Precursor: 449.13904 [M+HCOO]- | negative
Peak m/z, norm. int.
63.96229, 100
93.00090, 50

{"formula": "C20H24N2O5S", "fragments": "93.00090 C2H5O2S-, 63.96229 O2S-", "smiles": "O(CC(=O)Nc1ccc2c(c1)CCCN2S(=O)(=O)CC)c1ccccc1OC", "instrument": "Orbitrap ID-X, MSn scans merged into one pseudo-MS2", "collision_energy": "merged NCE 20/30/40/60"}
